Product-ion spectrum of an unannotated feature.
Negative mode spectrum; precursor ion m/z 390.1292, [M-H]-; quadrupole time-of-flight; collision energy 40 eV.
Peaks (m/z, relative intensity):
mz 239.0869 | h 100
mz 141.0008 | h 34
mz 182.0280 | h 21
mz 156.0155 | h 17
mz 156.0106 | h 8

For [M-H]- the neutral molecule weighs 390.1292 + 1.0073 = 391.1365.
Taking C19H22FN3O3S from the 125 candidates at 10 ppm (-0.3 ppm error, RDBE 10).
Candidate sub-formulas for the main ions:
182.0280 C8H8NO2S-, loss of C11H13FN2O
141.0008 C6H5O2S-, loss of C13H16FN3O
These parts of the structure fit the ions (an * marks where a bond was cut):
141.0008 *S(=O)(=O)c1ccccc1
Compound: 4-(benzenesulfonyl)-N-[(2-fluorophenyl)methyl]-1,4-diazepane-1-carboxamide. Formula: C19H22FN3O3S. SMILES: O=C(NCc1ccccc1F)N1CCCN(S(=O)(=O)c2ccccc2)CC1.
